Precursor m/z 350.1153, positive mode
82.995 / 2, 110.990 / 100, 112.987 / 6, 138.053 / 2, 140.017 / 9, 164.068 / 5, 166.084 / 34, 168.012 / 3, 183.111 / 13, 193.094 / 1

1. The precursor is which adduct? [M+H]+
2. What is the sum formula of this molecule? C14H18F3N3O2S
3. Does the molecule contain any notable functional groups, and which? amide; tertiary amine; pyrrolidine; thiophene; trifluoromethyl
4. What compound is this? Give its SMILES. C(=O)(CNC(=O)c1ccsc1)NCC1CCN(CC(F)(F)F)C1
5. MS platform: Bruker timsTOF Pro 2
6. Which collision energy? 40 eV
7. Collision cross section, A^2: 167.9
